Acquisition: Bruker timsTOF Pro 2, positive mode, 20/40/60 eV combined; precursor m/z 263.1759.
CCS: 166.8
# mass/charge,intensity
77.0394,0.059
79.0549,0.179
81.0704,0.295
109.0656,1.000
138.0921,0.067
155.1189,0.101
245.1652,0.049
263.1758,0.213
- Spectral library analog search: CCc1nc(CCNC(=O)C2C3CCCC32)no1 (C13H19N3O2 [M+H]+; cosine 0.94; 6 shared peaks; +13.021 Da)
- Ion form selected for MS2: [M+H]+
- Which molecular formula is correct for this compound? C15H22N2O2
- Identify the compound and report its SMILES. C1CC(NC(=O)C2C3CCCC32)C2(CCC2)NC1=O
